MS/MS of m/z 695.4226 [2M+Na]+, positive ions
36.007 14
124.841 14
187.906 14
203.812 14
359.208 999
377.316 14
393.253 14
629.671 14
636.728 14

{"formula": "C17H28N4O3", "instrument": "Bruker timsTOF Pro 2", "collision_energy": "20 eV", "ccs": "263.6"}
